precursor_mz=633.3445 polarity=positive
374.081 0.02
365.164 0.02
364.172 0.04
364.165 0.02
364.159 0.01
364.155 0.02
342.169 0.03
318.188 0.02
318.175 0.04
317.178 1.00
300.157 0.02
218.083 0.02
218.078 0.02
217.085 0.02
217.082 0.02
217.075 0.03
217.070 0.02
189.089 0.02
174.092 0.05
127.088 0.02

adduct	[2M+H]+
neutral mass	316.1699
formula	C17H21FN4O
fragments	317.178 C17H22FN4O+
smiles	Cc1cc(C)n(-c2ccc(C(=O)N3CCNC(C)C3)cc2F)n1
instrument	Bruker timsTOF Pro 2
collision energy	20/40/60 eV combined
